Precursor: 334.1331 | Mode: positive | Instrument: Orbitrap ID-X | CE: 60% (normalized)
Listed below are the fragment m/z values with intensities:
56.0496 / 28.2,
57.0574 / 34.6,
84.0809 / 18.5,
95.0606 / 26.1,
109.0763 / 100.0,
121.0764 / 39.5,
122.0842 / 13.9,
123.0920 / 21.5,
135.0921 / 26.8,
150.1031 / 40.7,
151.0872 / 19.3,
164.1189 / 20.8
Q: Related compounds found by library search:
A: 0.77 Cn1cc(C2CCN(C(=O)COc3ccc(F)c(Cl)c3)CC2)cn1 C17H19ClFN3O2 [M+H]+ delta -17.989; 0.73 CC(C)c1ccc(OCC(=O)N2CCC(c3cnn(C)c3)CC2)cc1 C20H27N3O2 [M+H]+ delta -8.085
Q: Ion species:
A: [M+H]+
Q: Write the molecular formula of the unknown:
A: C17H20ClN3O2
Q: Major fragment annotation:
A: 150.1031 C8H12N3+; 121.0764 C7H9N2+; 109.0763 C6H9N2+
Q: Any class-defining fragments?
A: 84.0809 = tetrahydropyridinium (piperidine type)
Q: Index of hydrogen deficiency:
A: 9
Q: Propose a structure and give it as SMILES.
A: Cn1cc(C2CCN(C(=O)COc3ccccc3Cl)CC2)cn1
Q: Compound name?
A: 2-(2-chlorophenoxy)-1-[4-(1-methyl-1H-pyrazol-4-yl)piperidin-1-yl]ethan-1-one
